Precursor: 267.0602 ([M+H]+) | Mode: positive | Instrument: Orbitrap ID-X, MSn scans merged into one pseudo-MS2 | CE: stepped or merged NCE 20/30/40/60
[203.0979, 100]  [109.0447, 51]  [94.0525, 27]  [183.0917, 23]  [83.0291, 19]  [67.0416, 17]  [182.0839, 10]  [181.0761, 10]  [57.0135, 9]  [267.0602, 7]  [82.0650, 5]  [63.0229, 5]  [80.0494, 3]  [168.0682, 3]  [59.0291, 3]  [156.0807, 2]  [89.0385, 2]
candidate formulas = C7H14F3O5P (-0.6 ppm), C20H7F (-1.0 ppm), C12H11FN2O2S (+1.5 ppm), C11H13ClF2O3 (+3.0 ppm), C7H12ClFN6S (+4.7 ppm); 18 CHNOPSFCl formulas within 5 ppm
formula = C12H11FN2O2S
smiles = O=S(=O)(Cc1ccc(F)cc1)Nc1cccnc1
